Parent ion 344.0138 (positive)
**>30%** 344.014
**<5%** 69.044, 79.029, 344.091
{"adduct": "[M+H]+", "formula": "C14H10BrN5O", "smiles": "O=C(Nc1cccc(Br)c1)c1ccc(-n2ccnc2)nn1", "instrument": "Orbitrap ID-X", "collision_energy": "NCE 20%"}
